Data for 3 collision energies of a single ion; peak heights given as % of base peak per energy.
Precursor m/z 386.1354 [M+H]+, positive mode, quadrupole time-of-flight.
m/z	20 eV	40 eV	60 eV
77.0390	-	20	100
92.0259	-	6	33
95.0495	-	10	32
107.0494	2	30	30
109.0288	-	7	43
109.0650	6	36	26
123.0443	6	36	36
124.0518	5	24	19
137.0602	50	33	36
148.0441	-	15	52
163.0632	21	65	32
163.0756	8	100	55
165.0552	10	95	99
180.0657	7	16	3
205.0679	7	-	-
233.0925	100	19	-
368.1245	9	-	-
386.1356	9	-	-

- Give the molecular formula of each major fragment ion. 180.0657 C9H10NO3+, 165.0552 C9H9O3+, 163.0632 C9H9NO2+, 137.0602 C8H9O2+, 123.0443 C7H7O2+, 109.0650 C7H9O+, 109.0288 C6H5O2+, 107.0494 C7H7O+
- What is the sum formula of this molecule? C19H19N3O6
- SMILES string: COc1ccc(OCC(=O)Nc2nonc2-c2ccc(OC)c(OC)c2)cc1
- Identity: N-[4-(3,4-dimethoxyphenyl)-1,2,5-oxadiazol-3-yl]-2-(4-methoxyphenoxy)acetamide
